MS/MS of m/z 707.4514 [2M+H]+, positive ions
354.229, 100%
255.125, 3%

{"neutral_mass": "353.2216", "formula": "C20H27N5O", "fragments": "354.229 C20H28N5O+; 255.125 C14H15N4O+", "groups": "urea; benzene ring", "smiles": "O=C(Nc1ccc(-c2nnc3n2CCCCC3)cc1)NC1CCCCC1", "name": "3-cyclohexyl-1-(4-{5H,6H,7H,8H,9H-[1,2,4]triazolo[4,3-a]azepin-3-yl}phenyl)urea", "instrument": "Bruker timsTOF Pro 2", "collision_energy": "40 eV", "ccs": "286.8"}
